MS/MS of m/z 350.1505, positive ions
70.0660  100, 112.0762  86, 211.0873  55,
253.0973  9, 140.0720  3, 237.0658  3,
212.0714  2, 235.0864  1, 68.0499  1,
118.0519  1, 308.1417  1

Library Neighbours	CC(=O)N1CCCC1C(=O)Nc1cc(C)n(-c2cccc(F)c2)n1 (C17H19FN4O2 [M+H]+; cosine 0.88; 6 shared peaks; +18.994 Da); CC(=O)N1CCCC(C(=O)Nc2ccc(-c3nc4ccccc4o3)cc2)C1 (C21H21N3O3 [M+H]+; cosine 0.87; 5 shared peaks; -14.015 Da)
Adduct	[M+H]+
Formula	C20H19N3O3
Fragments	253.0973 C15H13N2O2+; 211.0873 C13H11N2O+; 140.0720 C7H10NO2+; 112.0762 C6H10NO+; 70.0660 C4H8N+
Rdbe	13
Smiles	CC(=O)N1CCCC1C(=O)Nc1ccc(-c2nc3ccccc3o2)cc1
Name	(2S)-1-acetyl-N-[4-(1,3-benzoxazol-2-yl)phenyl]pyrrolidine-2-carboxamide
Instrument	Bruker timsTOF Pro 2
Collision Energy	40 eV
Ccs	189.7
